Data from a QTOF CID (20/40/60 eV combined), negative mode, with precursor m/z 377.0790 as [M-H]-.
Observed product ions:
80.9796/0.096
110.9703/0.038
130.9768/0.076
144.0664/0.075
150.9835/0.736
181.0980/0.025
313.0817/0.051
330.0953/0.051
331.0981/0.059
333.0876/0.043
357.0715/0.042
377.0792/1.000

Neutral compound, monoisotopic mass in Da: 378.0861
PRECURSOR_FORMULA: C15H16F3N2O4S-
Product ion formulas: 150.9835 C5H2F3S-; 130.9768 C5HF2S-; 80.9796 C4HS-
Which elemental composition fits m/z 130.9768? C5HF2S-
Q: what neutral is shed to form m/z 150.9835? C10H14N2O4
Neutral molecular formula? C15H17F3N2O4S
Note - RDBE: 7
Which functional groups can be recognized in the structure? carboxylic acid; amide; lactam; thiophene; trifluoromethyl
SMILES: CC(C)C(C(=O)O)N1CCC(NC(=O)c2cscc2C(F)(F)F)C1=O
